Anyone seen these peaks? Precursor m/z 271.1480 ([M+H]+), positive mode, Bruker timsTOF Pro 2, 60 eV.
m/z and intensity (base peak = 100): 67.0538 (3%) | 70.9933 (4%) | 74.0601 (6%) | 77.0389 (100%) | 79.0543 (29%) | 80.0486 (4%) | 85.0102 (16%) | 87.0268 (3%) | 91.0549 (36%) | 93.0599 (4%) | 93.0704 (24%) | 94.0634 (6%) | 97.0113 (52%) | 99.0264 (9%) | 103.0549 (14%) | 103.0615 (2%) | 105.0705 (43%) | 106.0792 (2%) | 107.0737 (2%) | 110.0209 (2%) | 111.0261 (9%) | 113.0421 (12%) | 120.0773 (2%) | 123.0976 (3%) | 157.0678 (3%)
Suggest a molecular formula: C13H22N2O2S. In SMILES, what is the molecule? O=C(NCC1CC1)NC1CCOC2(CCSC2)C1.
